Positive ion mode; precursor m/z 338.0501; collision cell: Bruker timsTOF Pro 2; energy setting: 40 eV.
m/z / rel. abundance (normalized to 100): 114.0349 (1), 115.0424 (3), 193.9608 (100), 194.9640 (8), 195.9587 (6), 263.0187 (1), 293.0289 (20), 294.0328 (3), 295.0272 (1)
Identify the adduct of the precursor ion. [M+H]+
Top-ranked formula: C14H16BrN3O2
Please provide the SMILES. CC1OCCN(Cc2ccc(C#N)cc2Br)C1C(N)=O
